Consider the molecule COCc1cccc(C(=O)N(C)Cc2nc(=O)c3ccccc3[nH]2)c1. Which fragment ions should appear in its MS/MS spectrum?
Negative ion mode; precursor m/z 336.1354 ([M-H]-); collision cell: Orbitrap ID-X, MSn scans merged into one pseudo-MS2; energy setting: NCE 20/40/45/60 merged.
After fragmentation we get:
  336.1354   992
  320.1036   20
  304.1088   26
  289.0856   131
  288.0778   28
  186.0671   308
  172.0514   294
  159.0563   999
  158.0485   57
  145.0407   689
  144.0328   42
  141.0458   28
  117.0459   22
  116.0380   50
  111.0195   23
  65.9984   31
  41.9984   289
  40.0191   84
